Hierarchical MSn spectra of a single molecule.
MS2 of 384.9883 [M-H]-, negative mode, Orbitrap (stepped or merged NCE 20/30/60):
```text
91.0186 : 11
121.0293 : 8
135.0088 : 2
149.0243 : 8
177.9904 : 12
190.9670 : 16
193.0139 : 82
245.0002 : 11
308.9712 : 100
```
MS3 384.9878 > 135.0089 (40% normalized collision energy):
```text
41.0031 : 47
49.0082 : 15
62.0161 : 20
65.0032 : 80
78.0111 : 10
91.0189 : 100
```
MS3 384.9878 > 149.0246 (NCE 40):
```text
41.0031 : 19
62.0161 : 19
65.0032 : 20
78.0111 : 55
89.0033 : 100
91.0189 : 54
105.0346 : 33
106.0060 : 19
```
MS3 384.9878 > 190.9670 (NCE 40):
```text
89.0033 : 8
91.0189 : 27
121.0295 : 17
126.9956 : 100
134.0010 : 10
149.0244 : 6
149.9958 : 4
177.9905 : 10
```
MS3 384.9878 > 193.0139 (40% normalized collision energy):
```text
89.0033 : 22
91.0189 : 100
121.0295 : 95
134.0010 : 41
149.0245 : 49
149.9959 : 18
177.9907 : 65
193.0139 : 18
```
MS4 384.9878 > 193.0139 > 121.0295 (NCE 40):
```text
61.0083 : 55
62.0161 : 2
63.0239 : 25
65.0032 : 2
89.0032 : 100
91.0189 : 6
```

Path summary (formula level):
C16H11Cl2O7- -(C9H8Cl2O4)-> C7H3O3-
C16H11Cl2O7- -(C8H6Cl2O4)-> C8H5O3-
C16H11Cl2O7- -(C9H6O5)-> C7H5Cl2O2-
FORMULA: C16H12Cl2O7
CLASS: Benzene and substituted derivatives / Benzophenones
SMILES: COc1c(Cl)c(C)c(Cl)c(O)c1C(=O)c1c(O)cc(O)cc1C(=O)O
